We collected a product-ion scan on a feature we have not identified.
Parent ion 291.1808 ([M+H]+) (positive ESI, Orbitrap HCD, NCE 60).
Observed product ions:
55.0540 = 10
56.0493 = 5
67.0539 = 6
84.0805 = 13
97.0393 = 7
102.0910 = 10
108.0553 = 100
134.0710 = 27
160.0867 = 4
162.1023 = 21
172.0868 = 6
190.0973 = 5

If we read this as [M+H]+, the neutral should be 291.1808 - 1.0073 = 290.1735 Da.
For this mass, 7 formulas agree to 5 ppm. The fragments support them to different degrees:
C10H23ClN8 +0.4 ppm, 18%
C15H22N4O2 -2.6 ppm, 100%
C8H19FN10O +2.7 ppm, 87%
C8H22N10S -5.0 ppm, 62%
Of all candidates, C15H22N4O2 explains the product ions best (-2.6 ppm, RDBE 7).
Taking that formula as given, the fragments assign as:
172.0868 C10H10N3+, loss of C5H13NO2
162.1023 C9H12N3+, loss of C6H11NO2
134.0710 C7H8N3+, loss of C8H15NO2
108.0553 C5H6N3+, loss of C10H17NO2
102.0910 C5H12NO+, loss of C10H11N3O
84.0805 C5H10N+, loss of C10H13N3O2; tetrahydropyridinium (piperidine type)
55.0540 C4H7+, loss of C11H16N4O2
It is [(2R)-1-[1-(pyrazin-2-yl)piperidine-4-carbonyl]pyrrolidin-2-yl]methanol, C15H22N4O2; SMILES string O=C(C1CCN(c2cnccn2)CC1)N1CCCC1CO.
